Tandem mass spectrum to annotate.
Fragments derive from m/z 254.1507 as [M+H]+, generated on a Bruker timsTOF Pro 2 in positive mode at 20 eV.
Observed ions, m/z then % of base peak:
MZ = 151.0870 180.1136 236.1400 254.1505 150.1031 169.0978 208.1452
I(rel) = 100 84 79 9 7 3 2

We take [M+H]+, so the intact neutral weighs 254.1507 - 1.0073 = 253.1434 Da.
Note: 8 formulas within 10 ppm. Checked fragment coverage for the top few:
C9H20FN3O4 -1.4 ppm, 0%
C12H19N3O3 +3.1 ppm, 100%
C10H16FN7 -6.7 ppm, 3%
C12H19F4N -7.7 ppm, 0%
Result: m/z 236.1400 explained (C12H18N3O2+, C12H19N3O3); not explained (C10H16FN7).
Top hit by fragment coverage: C12H19N3O3 [+3.1 ppm, RDBE 5]
Sub-formulas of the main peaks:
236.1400 C12H18N3O2+, loss of water (H2O)
180.1136 C9H14N3O+, loss of C3H6O2 (methyl acetate or propionic acid)
151.0870 C8H11N2O+, loss of C4H9NO2
150.1031 C8H12N3+, loss of C4H8O3
Parts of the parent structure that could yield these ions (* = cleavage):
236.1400 *C(=O)C(C)CNC(=O)c1cc(C(C)(C)C)n[nH]1
180.1136 *CNC(=O)c1cc(C(C)(C)C)n[nH]1
151.0870 *C(=O)c1cc(C(C)(C)C)n[nH]1
Candidate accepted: CC(CNC(=O)c1cc(C(C)(C)C)n[nH]1)C(=O)O, C12H19N3O3.
